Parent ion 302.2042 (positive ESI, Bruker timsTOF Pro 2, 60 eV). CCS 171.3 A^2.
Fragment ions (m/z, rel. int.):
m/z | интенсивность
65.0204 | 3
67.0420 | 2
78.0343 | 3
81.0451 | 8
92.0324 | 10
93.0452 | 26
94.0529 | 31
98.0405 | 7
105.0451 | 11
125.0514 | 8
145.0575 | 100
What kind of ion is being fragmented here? [M+H]+. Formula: C15H25F2N3O. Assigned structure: CCN(Cc1cnn(CC(F)F)c1)C1CCOC(C)(C)C1.
